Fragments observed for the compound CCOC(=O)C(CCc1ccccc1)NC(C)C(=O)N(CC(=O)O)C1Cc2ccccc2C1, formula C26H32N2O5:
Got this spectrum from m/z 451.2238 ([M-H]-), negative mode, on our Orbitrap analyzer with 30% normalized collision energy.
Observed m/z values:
74.025 ... 7 / 86.061 ... 100 / 91.055 ... 23 / 109.041 ... 7 / 113.072 ... 6 /
115.055 ... 10 / 139.051 ... 22 / 141.067 ... 84 / 146.097 ... 10 / 153.067 ... 25 /
190.087 ... 27 / 217.134 ... 65 / 227.119 ... 14 / 245.129 ... 20 / 289.118 ... 39 /
451.223 ... 9
